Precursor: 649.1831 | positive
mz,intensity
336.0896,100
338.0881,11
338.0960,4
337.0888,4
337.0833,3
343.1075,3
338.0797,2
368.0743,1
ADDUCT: [2M+Na]+
FORMULA: C14H19NO5S
PRECURSOR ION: C28H38N2NaO10S2+
INSTRUMENT: Bruker timsTOF Pro 2
COLLISION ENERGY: 60 eV
CCS: 253.1
